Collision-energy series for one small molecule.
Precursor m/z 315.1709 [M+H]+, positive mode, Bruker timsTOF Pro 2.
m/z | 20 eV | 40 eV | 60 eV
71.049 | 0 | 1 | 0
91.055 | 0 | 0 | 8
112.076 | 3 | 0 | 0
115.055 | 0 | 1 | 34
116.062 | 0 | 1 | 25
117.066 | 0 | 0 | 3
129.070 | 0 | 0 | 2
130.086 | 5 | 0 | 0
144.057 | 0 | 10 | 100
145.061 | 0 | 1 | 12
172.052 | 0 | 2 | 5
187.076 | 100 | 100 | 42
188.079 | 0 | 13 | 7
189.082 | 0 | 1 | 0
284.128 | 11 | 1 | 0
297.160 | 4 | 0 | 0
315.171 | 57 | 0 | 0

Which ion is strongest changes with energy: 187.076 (C12H11O2+) at the low end, 144.057 (C10H8O+) at the high end.
{"fragments": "284.128 C17H18NO3+, 187.076 C12H11O2+, 144.057 C10H8O+, 116.062 C9H8+, 115.055 C9H7+", "formula": "C18H22N2O3", "smiles": "CC(C)c1ccc2occ(C(=O)NC3CCC(=O)N(C)C3)c2c1"}
